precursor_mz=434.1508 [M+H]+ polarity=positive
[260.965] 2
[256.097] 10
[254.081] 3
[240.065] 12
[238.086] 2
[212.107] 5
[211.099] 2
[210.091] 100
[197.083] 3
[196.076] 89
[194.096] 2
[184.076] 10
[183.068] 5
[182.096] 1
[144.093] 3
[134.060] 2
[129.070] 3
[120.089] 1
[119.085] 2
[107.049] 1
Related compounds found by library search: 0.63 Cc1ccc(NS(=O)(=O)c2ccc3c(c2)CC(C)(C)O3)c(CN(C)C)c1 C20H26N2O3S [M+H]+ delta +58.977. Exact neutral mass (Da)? 433.1445. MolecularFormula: C26H24ClNO3. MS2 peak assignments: 256.097 C15H14NO3+, 240.065 C14H10NO3+, 212.107 C14H14NO+, 210.091 C14H12NO+, 197.083 C13H11NO+, 196.076 C13H10NO+, 184.076 C12H10NO+, 183.068 C12H9NO+. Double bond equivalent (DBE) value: 15. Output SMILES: CC(Oc1ccc2ncc(C=CC(=O)O)c(C3CC3)c2c1)c1c(Cl)cccc1C1CC1. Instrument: Orbitrap ID-X. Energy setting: NCE 60.
